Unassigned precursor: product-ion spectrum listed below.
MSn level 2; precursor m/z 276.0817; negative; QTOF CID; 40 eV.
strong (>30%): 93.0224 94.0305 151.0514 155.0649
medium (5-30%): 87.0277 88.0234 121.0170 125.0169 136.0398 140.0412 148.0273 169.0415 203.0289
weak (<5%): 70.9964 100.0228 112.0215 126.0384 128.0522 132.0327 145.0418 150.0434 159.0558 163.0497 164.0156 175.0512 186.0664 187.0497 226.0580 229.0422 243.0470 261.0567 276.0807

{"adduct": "[M-H]-", "formula": "C13H15N3O2S", "groups": "amide; pyridine; thiazole", "smiles": "CCc1nc(CN(C)C(=O)c2cccnc2O)cs1"}
